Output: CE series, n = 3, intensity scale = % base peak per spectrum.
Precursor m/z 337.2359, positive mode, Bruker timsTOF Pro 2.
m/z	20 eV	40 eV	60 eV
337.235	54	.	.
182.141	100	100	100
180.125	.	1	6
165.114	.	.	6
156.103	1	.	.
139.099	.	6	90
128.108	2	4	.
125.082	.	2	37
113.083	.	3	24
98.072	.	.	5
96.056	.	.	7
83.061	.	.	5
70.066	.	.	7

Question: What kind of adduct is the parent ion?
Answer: [M+H]+
Question: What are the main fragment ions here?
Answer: 182.141 C8H16N5+; 139.099 C6H11N4+; 125.082 C5H9N4+; 113.083 C4H9N4+
Question: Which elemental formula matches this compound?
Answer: C16H28N6O2
Question: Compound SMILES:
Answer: Cc1nnc(N2CCN(C(=O)C(C)NC(=O)C(C)(C)C)CC2)n1C
Question: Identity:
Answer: N-{1-[4-(4,5-dimethyl-4H-1,2,4-triazol-3-yl)piperazin-1-yl]-1-oxopropan-2-yl}-2,2-dimethylpropanamide
